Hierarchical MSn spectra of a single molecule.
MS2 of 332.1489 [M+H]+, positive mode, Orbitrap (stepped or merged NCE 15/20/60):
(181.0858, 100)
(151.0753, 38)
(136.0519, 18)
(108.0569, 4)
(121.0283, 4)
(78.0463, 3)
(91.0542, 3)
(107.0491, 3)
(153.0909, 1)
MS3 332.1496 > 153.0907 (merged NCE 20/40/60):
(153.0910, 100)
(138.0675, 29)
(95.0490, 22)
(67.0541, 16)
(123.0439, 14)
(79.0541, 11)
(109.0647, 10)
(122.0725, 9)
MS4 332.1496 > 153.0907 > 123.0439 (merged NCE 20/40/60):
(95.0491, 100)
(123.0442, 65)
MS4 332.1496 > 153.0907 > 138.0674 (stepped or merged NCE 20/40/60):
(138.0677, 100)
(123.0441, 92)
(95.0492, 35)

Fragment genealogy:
C18H22NO5+ -(C9H9NO3)-> C9H13O2+ -(C2H6)-> C7H7O2+
C18H22NO5+ -(C9H9NO3)-> C9H13O2+ -(CH3)-> C8H10O2+
Formula	C18H21NO5
Smiles	COc1cc(OC)c(OC)cc1CNCc1ccc2c(c1)OCO2
